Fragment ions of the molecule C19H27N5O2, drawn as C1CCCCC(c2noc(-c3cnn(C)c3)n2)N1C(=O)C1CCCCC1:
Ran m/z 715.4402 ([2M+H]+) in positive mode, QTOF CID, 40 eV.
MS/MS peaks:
mz 98.097 intens 47
mz 208.168 intens 16
mz 231.123 intens 3
mz 248.150 intens 100
mz 249.139 intens 4
mz 249.160 intens 11
mz 358.223 intens 11
